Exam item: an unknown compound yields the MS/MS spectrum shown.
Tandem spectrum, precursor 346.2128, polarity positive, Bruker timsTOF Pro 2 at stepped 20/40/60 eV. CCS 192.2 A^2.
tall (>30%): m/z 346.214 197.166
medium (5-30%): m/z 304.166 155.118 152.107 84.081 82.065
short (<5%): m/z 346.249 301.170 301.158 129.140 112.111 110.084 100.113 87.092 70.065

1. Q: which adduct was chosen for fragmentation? [M+H]+
2. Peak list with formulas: 304.166 C16H22N3O3+, 197.166 C11H21N2O+, 155.118 C8H15N2O+, 152.107 C9H14NO+, 84.081 C5H10N+
3. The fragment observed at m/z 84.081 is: C5H10N+
4. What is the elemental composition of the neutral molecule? C19H27N3O3
5. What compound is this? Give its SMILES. COc1cc(C#N)ccc1OCCCC(=O)N1CC(C)C(N(C)C)C1
